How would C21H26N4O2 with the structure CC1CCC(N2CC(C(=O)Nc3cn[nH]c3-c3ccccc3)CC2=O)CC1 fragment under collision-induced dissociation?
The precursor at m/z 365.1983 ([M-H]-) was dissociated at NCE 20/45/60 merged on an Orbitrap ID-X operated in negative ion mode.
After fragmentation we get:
     Ion m/z            I   Annotation
    158.0719         0.11      C9H8N3-
    166.1233         0.04    C10H16NO-
    170.0719         0.03     C10H8N3-
    184.0513         0.03    C10H6N3O-
    194.1180         0.05   C11H16NO2-
    206.1181         0.04   C12H16NO2-
    212.0825         0.03   C12H10N3O-
    240.0772         0.16  C13H10N3O2-
    247.1559         0.03   C13H19N4O-
    365.1981         1.00  C21H25N4O2-
